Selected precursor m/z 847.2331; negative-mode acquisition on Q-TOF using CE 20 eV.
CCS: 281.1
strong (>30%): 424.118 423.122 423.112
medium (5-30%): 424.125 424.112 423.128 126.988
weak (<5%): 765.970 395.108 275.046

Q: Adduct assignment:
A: [2M-H]-
Q: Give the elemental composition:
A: C21H20N4O4S
